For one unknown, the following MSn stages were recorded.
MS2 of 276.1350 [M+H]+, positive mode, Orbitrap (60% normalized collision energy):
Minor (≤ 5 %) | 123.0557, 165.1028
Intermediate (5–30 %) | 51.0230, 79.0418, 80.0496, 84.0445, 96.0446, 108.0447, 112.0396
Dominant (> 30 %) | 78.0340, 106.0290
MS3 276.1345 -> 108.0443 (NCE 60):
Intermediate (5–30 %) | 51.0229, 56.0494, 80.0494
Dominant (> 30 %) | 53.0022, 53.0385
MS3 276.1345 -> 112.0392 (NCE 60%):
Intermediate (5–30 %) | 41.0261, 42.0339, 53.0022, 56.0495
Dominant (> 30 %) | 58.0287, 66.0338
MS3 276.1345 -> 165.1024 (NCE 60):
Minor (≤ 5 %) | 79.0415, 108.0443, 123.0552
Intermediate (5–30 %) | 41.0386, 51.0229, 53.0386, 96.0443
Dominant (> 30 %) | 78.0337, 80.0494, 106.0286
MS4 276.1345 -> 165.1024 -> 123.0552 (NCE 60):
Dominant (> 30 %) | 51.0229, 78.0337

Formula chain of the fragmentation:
C14H18N3O3+ -(C8H12N2O2)-> C6H6NO+
C14H18N3O3+ -(C9H12N2O)-> C5H6NO2+
C14H18N3O3+ -(C5H5NO2)-> C9H13N2O+ -(C3H6)-> C6H7N2O+
Neutral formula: C14H17N3O3
Identify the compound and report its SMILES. CCCN(C(=O)c1cccnc1)C1CC(=O)N(C)C1=O
